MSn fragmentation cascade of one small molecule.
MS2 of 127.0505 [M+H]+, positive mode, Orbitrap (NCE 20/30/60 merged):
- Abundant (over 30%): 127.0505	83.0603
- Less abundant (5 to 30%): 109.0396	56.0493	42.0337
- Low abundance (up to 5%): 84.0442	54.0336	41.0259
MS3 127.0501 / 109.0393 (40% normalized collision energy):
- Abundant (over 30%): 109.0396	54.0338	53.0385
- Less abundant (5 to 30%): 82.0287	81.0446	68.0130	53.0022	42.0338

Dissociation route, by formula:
C5H7N2O2+, minus H2O gives C5H5N2O+
{"formula": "C5H6N2O2", "smiles": "Cc1[nH]ncc1C(=O)O"}
